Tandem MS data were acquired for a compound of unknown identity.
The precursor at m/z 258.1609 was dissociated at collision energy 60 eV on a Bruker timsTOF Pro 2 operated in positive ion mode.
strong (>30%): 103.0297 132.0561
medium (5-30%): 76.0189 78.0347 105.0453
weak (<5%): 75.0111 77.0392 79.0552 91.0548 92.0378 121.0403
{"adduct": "[M+H]+", "formula": "C15H19N3O", "smiles": "CC1N(c2cccc(C#N)n2)CCC12CCOCC2", "name": "6-{1-methyl-8-oxa-2-azaspiro[4.5]decan-2-yl}pyridine-2-carbonitrile"}
